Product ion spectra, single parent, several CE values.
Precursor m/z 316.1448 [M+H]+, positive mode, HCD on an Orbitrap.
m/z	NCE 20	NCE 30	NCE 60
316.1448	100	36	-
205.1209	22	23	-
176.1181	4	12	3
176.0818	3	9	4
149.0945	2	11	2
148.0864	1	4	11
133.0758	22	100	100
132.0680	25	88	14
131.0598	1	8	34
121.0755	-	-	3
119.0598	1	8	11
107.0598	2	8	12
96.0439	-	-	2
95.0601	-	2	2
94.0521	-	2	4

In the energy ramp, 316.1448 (C17H19FN3O2+) starts as the base peak and 133.0758 (C8H9N2+) ends as it.
- Which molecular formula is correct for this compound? C17H18FN3O2
- Assigned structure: CC(Oc1ccccc1F)C(=O)NC1CN(c2ccccn2)C1
- Name: 2-(2-fluorophenoxy)-N-[1-(pyridin-2-yl)azetidin-3-yl]propanamide
